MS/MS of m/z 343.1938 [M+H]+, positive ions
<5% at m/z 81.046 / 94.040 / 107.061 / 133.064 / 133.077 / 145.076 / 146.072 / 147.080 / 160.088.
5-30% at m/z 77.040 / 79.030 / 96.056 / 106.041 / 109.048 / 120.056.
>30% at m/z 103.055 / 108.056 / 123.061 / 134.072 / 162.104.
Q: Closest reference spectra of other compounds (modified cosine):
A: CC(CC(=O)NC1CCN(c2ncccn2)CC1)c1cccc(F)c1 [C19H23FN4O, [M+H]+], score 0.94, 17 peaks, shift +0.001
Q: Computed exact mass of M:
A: 342.1856
Q: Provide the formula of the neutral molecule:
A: C19H23FN4O
Q: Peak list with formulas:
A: 147.080 C10H11O+; 133.064 C9H9O+; 123.061 C8H8F+; 120.056 C6H6N3+; 96.056 C4H6N3+
Q: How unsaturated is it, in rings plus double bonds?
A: 10
Q: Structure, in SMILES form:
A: CC(CC(=O)NC1CCCN(c2ncccn2)C1)c1cccc(F)c1
Q: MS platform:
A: Bruker timsTOF Pro 2
Q: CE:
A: 60 eV
Q: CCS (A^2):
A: 171.3
